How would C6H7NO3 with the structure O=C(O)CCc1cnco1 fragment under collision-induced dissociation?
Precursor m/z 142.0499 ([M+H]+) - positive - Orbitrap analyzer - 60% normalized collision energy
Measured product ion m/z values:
intense, 30-100%: 41.038 [C3H5+]	44.049	54.034 [C3H4N+]	55.018 [C3H3O+]	68.049 [C4H6N+]	72.044	83.036 [C4H5NO+]	96.044 [C5H6NO+]. moderate, 5-30%: 42.034 [C2H4N+]	43.041	51.023	55.041 [C3H5N+]	69.033	69.057 [C4H7N+]	75.022	78.033 [C5H4N+].
